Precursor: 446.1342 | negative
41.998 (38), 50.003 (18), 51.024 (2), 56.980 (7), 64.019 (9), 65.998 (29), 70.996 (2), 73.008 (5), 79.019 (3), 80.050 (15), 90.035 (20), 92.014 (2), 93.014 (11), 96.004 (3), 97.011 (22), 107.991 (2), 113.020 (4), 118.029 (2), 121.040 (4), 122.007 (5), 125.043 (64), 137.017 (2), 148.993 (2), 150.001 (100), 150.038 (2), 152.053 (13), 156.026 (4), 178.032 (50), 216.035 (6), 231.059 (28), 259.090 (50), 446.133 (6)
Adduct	[M-H]-
Candidate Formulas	C28H21N3OS (+2.1 ppm), C22H23F2N3O3S (-3.0 ppm), C26H23FNO3P (+3.4 ppm), C14H25ClF3N7O2S (-3.6 ppm); 114 CHNOPSFCl formulas within 5 ppm
Formula	C22H23F2N3O3S
Fragments	93.014 C6H2F-; 90.035 C6H4N-; 80.050 C5H6N-; 50.003 C3N-; 41.998 CNO-
Diagnostic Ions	41.998 = cyanate
Rdbe	12
Smiles	c1c(F)cc(F)cc1C(=O)N1CCCC(C(=O)Nc2sc3c(c2C(N)=O)CCCC3)C1
Instrument	Orbitrap ID-X, MSn scans merged into one pseudo-MS2
Collision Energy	merged NCE 20/40/45/60
